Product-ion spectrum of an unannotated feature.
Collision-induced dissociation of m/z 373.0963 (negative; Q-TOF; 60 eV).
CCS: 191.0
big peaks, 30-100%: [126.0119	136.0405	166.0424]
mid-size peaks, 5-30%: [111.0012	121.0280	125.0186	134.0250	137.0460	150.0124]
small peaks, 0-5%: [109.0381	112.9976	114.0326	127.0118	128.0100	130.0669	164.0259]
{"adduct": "[M-H]-", "formula": "C19H19ClN2O4", "smiles": "COc1cc(CNC(=O)C2CCN(c3ccc(Cl)cc3)C2=O)ccc1O"}
